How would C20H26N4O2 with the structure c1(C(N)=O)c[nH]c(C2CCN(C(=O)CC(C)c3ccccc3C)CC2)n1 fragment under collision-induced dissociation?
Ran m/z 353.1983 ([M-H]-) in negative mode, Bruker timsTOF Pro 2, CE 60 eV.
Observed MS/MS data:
strong (>30%): 150.1023 175.0999 193.1085
weak (<5%): 233.1309
Ion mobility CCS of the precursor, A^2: 202.8
